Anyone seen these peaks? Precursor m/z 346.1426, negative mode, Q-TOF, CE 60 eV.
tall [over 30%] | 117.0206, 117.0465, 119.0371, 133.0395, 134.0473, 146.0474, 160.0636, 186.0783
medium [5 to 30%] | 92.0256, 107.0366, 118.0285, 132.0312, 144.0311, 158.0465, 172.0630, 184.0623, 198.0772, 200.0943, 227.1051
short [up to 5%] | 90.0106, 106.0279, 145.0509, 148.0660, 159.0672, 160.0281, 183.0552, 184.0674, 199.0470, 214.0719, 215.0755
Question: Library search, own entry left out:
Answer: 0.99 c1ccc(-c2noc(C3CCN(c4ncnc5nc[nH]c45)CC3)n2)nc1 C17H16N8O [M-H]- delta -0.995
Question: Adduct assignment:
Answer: [M-H]-
Question: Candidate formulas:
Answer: C18H17N7O (+1.2 ppm), C14H25ClF3NO3 (+6.8 ppm), C19H22FNO4 (-9.8 ppm); 58 CHNOPSFCl formulas within 10 ppm
Question: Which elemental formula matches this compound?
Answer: C18H17N7O
Question: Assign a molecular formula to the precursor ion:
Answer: C18H16N7O-
Question: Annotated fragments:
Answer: 146.0474 C6H4N5-, 134.0473 C5H4N5-, 117.0465 C7H5N2-
Question: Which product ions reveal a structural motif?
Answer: 134.0473 = deprotonated adenine
Question: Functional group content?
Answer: benzene ring; piperidine; imidazole; pyrimidine
Question: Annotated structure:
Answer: c1ccc(-c2noc(C3CCN(c4ncnc5nc[nH]c45)CC3)n2)cc1
